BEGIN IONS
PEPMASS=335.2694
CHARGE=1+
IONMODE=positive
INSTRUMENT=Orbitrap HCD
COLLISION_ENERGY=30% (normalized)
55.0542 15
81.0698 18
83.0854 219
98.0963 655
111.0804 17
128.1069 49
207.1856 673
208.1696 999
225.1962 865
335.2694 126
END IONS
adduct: [M+H]+
formula: C20H34N2O2
smiles: O=C(NC1CCCCC1NC(=O)C1CCCCC1)C1CCCCC1
